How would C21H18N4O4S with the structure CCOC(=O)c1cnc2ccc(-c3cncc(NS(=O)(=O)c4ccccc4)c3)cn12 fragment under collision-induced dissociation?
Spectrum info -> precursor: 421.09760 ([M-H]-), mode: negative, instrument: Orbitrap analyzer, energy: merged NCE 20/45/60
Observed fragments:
**strong** 349.07469, 421.09570 [C21H17N4O4S-]
**medium** 209.08276 [C12H9N4-], 283.09777, 285.11349, 393.06448 [C19H13N4O4S-]
**weak** 93.03443, 141.00144 [C6H5O2S-], 207.06717 [C12H7N4-], 208.07497, 258.10255
